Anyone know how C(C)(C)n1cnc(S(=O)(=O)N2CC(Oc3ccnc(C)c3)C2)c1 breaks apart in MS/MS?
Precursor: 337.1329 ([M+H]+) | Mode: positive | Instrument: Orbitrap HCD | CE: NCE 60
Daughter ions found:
41.0384/11
43.0541/25
56.0492/10
59.9899/13
67.0287/5
70.0648/72
81.0443/47
87.0007/19
94.0522/6
95.0600/9
109.0756/19
114.9957/23
123.0913/19
130.9907/8
137.0819/5
149.0013/100
157.0428/10
159.0222/4
186.0332/14
191.0485/72
